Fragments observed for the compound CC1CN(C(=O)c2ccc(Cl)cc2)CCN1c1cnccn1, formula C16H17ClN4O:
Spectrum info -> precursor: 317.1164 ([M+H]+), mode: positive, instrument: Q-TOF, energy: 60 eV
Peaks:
**0-5%** 74.0158 [C6H2+]
**5-30%** 75.0235 [C6H3+]
**30-100%** 111.0000 [C6H4Cl+], 138.9968
